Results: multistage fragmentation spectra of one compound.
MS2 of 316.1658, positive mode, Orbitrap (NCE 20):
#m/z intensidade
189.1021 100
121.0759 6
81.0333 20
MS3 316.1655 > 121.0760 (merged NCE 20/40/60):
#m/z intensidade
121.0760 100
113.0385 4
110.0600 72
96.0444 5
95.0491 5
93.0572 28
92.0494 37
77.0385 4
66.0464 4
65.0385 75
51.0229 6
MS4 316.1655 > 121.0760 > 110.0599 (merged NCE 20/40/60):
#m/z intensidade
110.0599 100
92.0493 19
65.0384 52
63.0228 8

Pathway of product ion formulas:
C17H22N3O3+ -(C10H13NO3)-> C7H9N2+
{"adduct": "[M+H]+", "formula": "C17H21N3O3", "smiles": "O=C(NC1CCOCC1)N(Cc1ccccn1)Cc1ccco1"}
